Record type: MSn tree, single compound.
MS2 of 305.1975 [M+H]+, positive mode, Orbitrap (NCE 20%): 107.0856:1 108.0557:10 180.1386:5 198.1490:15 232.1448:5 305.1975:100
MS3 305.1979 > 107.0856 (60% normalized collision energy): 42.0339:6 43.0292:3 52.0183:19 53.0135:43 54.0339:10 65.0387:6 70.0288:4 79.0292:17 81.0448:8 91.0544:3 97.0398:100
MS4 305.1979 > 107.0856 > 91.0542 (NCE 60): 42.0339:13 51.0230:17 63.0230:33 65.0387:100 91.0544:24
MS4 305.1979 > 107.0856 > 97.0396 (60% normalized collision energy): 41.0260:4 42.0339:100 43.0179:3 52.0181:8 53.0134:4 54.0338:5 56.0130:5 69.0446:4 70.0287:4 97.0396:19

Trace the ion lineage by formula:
C16H25N4O2+ -(C8H14N4O2)-> C8H11+ -(CH4)-> C7H7+
Q: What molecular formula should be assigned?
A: C16H24N4O2
Q: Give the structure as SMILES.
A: CN(C)C(=O)C1CCC(C2CCN(c3ncccn3)CC2)O1
